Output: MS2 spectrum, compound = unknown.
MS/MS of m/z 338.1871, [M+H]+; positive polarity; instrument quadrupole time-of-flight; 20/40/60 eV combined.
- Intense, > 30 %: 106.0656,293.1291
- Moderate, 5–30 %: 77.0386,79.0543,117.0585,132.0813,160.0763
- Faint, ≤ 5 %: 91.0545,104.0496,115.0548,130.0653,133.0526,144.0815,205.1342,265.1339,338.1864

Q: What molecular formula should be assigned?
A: C20H23N3O2
Q: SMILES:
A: N(c1ccccc1CC(=O)N(C)C)C1CCN(c2ccccc2)C1=O
